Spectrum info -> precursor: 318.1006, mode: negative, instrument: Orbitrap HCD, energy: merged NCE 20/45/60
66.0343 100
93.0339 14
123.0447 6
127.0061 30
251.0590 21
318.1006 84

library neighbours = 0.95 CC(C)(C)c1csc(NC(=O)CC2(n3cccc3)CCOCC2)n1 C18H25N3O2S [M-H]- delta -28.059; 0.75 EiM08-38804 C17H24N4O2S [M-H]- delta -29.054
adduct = [M-H]-
neutral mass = 319.1088
candidate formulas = C15H18N3O3P (-2.2 ppm), C16H18ClN3O2 (-2.8 ppm), C17H13N5O2 (+3.0 ppm), C10H23Cl2N3O4 (+4.1 ppm), C11H15F2N5O4 (-4.2 ppm); 28 CHNOPSFCl formulas within 5 ppm
formula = C16H18ClN3O2
fragments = 251.0590 C12H12ClN2O2-, 123.0447 C7H7O2-, 66.0343 C4H4N-
smiles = O=C(CC1(n2cccc2)CCOCC1)Nc1ccc(Cl)cn1
